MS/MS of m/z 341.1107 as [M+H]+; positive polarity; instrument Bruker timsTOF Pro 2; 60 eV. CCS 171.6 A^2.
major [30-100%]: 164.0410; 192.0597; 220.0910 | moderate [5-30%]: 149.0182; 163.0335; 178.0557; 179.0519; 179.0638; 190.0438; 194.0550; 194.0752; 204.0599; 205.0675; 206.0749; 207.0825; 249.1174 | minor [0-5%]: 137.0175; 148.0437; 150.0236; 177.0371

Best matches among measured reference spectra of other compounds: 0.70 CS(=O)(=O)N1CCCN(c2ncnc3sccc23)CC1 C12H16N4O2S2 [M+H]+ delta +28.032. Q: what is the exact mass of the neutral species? 340.1028. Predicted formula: C14H20N4O2S2. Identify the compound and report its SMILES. CCc1cc2c(N(C)CCN3CCCS3(=O)=O)ncnc2s1.
